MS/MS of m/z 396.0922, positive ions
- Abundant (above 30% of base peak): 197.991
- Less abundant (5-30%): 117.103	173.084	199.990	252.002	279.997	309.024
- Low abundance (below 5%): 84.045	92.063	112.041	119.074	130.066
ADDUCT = [M+H]+
NEUTRAL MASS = 395.0845
FORMULA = C17H22BrN3O3
FRAGMENTS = 309.024 C13H14BrN2O2+, 279.997 C12H11BrNO2+, 252.002 C11H11BrNO+, 197.991 C8H9BrN+, 117.103 C5H13N2O+
SMILES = CCCNC(=O)CNC(=O)C1CC(=O)N(c2ccc(Br)c(C)c2)C1
INSTRUMENT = Bruker timsTOF Pro 2
COLLISION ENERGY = 40 eV
CCS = 189.3
